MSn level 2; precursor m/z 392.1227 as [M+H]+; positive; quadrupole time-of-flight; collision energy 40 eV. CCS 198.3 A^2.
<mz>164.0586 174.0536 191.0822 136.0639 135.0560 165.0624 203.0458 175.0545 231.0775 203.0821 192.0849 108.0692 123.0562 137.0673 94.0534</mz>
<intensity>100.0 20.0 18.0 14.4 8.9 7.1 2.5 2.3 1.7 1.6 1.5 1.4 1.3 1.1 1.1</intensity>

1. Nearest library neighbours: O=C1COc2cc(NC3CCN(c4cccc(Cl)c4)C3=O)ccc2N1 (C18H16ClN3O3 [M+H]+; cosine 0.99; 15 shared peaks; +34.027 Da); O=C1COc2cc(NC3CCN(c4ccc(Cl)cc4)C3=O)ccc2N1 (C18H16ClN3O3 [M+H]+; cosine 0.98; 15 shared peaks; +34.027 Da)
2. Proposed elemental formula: C19H16F3N3O3
3. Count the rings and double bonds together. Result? 12
4. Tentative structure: O=C1COc2cc(NC3CCN(c4ccc(C(F)(F)F)cc4)C3=O)ccc2N1
